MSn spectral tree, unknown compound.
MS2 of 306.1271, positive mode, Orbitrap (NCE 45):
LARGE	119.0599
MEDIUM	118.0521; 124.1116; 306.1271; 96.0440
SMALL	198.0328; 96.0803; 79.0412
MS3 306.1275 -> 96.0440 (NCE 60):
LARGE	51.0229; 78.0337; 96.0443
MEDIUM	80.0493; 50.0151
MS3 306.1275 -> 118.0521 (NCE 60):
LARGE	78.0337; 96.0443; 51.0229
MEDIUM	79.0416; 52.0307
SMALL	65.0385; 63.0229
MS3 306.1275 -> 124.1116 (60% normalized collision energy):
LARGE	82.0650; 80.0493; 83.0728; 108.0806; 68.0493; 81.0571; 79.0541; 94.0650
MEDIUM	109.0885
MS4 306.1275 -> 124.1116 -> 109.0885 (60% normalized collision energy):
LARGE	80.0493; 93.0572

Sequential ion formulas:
C15H20N3O2S+ -(C8H14NO2S)-> C7H6N2+
C15H20N3O2S+ -(C7H6N2O2S)-> C8H14N+ -(CH3)-> C7H11N+
- Precursor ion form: [M+H]+
- Predicted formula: C15H19N3O2S
- Annotation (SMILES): O=S(=O)(c1cnc2ccccn12)N1CCCC(C2CC2)C1
